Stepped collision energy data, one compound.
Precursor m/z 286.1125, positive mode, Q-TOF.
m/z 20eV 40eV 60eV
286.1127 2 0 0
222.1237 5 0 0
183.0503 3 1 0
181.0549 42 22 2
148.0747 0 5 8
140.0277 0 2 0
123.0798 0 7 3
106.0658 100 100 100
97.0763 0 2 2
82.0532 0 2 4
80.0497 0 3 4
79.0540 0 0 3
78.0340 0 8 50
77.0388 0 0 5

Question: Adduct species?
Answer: [M+H]+
Question: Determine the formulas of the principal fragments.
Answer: 181.0549 C7H9N4S+; 106.0658 C7H8N+; 78.0340 C5H4N+
Question: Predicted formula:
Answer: C14H15N5S
Question: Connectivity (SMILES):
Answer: Cc1cc2nnc(SCCc3ccccn3)n2c(C)n1
Question: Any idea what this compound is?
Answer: 2-[2-({5,7-dimethyl-[1,2,4]triazolo[4,3-c]pyrimidin-3-yl}sulfanyl)ethyl]pyridine
